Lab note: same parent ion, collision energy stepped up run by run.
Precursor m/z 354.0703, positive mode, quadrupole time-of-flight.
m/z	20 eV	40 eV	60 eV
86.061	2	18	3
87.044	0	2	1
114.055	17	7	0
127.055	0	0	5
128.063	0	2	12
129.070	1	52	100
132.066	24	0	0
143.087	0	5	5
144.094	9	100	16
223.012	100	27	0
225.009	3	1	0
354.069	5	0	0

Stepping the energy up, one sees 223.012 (C11H12Br+) lose its lead to 129.070 (C10H9+).
Question: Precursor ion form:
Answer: [M+H]+
Question: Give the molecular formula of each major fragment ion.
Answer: 223.012 C11H12Br+, 144.094 C11H12+, 132.066 C5H10NO3+, 129.070 C10H9+, 128.063 C10H8+, 114.055 C5H8NO2+, 86.061 C4H8NO+
Question: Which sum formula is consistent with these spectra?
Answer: C16H20BrNO3
Question: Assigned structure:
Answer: CC(C)(C(=O)O)C(=O)NC1CCCCc2cc(Br)ccc21
